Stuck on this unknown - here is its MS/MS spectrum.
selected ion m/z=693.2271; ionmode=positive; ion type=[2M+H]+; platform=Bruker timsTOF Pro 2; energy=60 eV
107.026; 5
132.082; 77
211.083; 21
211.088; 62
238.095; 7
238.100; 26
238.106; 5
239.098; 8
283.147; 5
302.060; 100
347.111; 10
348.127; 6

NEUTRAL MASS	346.1100
PRECURSOR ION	C32H37N8O6S2+
FORMULA	C16H18N4O3S
SMILES	CN(C)S(=O)(=O)c1ccc2c(c1)N(C(=O)c1cnccn1)CCC2
NAME	N,N-dimethyl-1-(pyrazine-2-carbonyl)-1,2,3,4-tetrahydroquinoline-7-sulfonamide
